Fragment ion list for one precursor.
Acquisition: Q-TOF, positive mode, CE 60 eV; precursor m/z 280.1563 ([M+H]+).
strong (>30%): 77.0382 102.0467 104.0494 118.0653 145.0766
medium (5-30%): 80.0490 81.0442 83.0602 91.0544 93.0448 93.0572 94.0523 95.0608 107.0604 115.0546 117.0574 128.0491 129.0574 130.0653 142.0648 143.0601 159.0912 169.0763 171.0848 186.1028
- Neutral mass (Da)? 279.1484
- Elemental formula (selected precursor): C16H18N5+
- Dominant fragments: 186.1028 C11H12N3+; 169.0763 C11H9N2+; 159.0912 C10H11N2+; 107.0604 C6H7N2+; 95.0608 C5H7N2+; 93.0448 C5H5N2+; 81.0442 C4H5N2+; 77.0382 C6H5+
- What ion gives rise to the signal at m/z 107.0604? C6H7N2+
- To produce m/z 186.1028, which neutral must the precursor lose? C5H6N2
- Substructure-indicative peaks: 77.0382 = phenyl
- What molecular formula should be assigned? C16H17N5
- Rings/DBs: 11
- Does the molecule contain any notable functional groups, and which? aniline nitrogen; benzene ring; pyrazole; pyrimidine
- Predicted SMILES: c1(C)nn(-c2ccccc2)c(C)c1NCc1ncccn1
- Exam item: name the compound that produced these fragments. 3,5-dimethyl-1-phenyl-N-[(pyrimidin-2-yl)methyl]-1H-pyrazol-4-amine
